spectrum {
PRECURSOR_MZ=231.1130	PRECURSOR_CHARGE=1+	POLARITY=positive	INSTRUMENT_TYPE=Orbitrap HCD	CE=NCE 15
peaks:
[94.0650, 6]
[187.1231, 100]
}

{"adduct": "[M+H]+", "neutral_mass": "230.1055", "candidate_formulas": "C5H16ClFN6O (-0.4 ppm), C13H14N2O2 (+0.9 ppm), C8H17F3N2S (-3.2 ppm), C10H18ClF3 (+3.5 ppm), C10H15FN2O3 (-4.1 ppm); 7 CHNOPSFCl formulas within 5 ppm", "formula": "C13H14N2O2", "precursor_ion": "C13H15N2O2+", "name": "2,5-dimethyl-1-(pyridin-2-ylmethyl)-1H-pyrrole-3-carboxylic acid", "smiles": "Cc1cc(C(=O)O)c(C)n1Cc1ccccn1"}
